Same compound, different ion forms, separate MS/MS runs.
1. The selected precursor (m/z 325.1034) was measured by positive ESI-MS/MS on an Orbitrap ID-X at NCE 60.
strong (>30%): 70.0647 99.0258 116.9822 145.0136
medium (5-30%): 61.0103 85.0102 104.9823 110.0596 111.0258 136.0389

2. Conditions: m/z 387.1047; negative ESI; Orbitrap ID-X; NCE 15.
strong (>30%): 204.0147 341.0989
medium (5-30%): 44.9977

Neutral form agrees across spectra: 342.1067 from 325.1034 as [M+H-H2O]+; 342.1065 from 387.1047 as [M+HCOO]-.
Q: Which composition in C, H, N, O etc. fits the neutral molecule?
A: C15H22N2O3S2
Q: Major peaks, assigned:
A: from the [M+HCOO]- precursor, 341.0989 C15H21N2O3S2-
Q: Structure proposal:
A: CCOc1ccccc1NC(=O)NCC1(O)CSCCSC1
